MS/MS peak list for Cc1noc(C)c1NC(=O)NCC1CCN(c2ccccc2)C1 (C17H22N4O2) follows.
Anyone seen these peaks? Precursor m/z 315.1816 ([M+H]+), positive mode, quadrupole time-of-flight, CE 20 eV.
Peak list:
{"mz": [113.0714, 139.0506, 158.0969, 160.1127, 177.1394, 203.1185, 315.1821],
 "intensity": [3, 18, 6, 9, 60, 55, 100],
 "label": ["C5H9N2O+", "C6H7N2O2+", "C11H12N+", "C11H14N+", "C11H17N2+", "C12H15N2O+", "C17H23N4O2+"]}
CCS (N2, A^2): 176.3
